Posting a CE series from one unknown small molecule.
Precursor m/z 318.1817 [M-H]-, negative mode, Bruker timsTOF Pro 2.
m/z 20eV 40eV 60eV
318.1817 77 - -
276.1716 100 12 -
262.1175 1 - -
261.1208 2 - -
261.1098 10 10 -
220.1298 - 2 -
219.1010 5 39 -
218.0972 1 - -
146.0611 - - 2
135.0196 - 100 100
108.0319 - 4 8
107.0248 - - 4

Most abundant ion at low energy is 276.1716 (C15H22N3O2-); at high energy it is 135.0196 (C6H3N2O2-).
Formula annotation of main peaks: 276.1716 C15H22N3O2-, 261.1098 C13H15N3O3-, 135.0196 C6H3N2O2-. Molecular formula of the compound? C17H25N3O3. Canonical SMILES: CC(=O)N1CCCC(C(=O)Nc2ccc(OCC(C)C)nc2)C1.
